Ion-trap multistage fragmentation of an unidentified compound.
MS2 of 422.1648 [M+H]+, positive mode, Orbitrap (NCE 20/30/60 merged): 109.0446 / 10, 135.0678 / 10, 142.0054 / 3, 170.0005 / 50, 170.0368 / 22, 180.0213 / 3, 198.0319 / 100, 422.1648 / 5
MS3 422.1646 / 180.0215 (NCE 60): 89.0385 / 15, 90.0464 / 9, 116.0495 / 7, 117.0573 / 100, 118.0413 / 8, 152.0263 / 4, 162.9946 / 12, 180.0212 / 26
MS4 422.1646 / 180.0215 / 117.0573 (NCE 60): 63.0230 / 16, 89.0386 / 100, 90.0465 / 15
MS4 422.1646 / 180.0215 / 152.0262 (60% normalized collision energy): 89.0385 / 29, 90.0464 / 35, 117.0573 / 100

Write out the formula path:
C21H26ClFN3O3+, minus C12H19FN2O2 gives C9H7ClNO+, minus CClO gives C8H7N+
C21H26ClFN3O3+, minus C12H19FN2O2 gives C9H7ClNO+, minus CO gives C8H7ClN+
So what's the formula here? C21H25ClFN3O3. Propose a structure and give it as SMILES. CCOc1cc(N)c(Cl)cc1C(=O)NCC1CN(Cc2ccc(F)cc2)CCO1. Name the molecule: Mosapride.
